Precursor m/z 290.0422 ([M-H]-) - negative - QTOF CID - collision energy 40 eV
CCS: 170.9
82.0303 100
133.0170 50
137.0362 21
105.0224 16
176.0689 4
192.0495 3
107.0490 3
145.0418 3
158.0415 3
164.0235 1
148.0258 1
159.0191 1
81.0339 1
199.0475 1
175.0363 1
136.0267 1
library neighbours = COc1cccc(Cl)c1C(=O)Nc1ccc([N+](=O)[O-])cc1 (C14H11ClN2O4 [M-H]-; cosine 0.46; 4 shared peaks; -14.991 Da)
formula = C12H9N3O6
smiles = Cc1cc(C(=O)Nc2cc(C(=O)O)cc([N+](=O)[O-])c2)no1
name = 3-(5-methyl-1,2-oxazole-3-amido)-5-nitrobenzoic acid
